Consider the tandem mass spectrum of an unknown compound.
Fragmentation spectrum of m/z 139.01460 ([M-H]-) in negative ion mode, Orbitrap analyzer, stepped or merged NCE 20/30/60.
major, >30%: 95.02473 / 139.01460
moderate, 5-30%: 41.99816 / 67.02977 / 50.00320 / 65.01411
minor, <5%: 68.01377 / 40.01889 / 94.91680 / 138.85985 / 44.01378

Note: [M-H]- assumed; M = 139.01460 + 1.0073 = 140.0219 Da.
Mass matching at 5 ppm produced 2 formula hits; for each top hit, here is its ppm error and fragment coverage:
C3H6F2N2S -0.7 ppm, 11%
C5H4N2O3 -2.3 ppm, 99%
C3H6F2N2S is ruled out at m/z 95.02473, a fragment that C5H4N2O3 explains as C4H3N2O-.
Fragment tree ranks C5H4N2O3 first (-2.3 ppm, RDBE 5).
Here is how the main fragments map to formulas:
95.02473 C4H3N2O-, loss of carbon dioxide (CO2)
67.02977 C3H3N2-, loss of C2O3
65.01411 C3HN2-, loss of C2H2O3
41.99816 CNO-, loss of C4H3NO2; cyanate
Fragment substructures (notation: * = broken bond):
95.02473 *c1c[nH]c(=O)cn1
The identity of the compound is O=C(O)c1c[nH]c(=O)cn1, formula C5H4N2O3.
